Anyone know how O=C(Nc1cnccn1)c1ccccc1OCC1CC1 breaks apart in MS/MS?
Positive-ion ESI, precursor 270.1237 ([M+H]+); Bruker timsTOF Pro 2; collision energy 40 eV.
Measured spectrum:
# Major
121.029
# Moderate
91.054 / 93.034 / 96.056 / 107.050 / 133.029
# Minor
105.034 / 119.086 / 129.070 / 131.049 / 147.081 / 150.103
Collision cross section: 165.6
